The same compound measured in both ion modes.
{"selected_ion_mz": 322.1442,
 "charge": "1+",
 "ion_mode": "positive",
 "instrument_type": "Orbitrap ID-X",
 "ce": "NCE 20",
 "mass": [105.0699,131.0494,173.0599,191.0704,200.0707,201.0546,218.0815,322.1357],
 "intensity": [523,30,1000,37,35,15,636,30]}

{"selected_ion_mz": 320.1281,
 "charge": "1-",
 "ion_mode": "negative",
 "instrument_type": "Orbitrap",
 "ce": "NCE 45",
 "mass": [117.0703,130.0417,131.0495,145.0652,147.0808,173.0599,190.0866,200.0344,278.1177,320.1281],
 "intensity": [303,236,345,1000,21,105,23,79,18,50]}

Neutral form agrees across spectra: 321.1369 from 322.1442 as [M+H]+, 321.1354 from 320.1281 as [M-H]-.
formula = C20H19NO3
fragments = from the [M-H]- precursor, 173.0599 C11H9O2-; 145.0652 C10H9O-; 131.0495 C9H7O-; 130.0417 C9H6O-; 117.0703 C9H9-
smiles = CC(=O)C1=C(O)C(=O)N(C(C)c2ccccc2)C1c1ccccc1
